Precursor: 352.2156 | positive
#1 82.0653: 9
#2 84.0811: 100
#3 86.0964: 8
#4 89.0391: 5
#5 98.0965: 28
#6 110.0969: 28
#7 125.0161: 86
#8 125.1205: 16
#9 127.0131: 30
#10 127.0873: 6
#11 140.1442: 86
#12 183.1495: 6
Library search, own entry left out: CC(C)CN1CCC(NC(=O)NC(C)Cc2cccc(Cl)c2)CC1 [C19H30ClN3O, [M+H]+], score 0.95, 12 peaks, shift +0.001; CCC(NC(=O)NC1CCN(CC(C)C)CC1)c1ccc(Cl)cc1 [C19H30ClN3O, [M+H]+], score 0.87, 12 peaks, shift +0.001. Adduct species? [M+H]+. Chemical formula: C19H30ClN3O. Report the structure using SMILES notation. CC(C)CN1CCC(NC(=O)NC(C)Cc2ccc(Cl)cc2)CC1. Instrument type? Bruker timsTOF Pro 2. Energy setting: 60 eV. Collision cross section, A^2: 180.7.
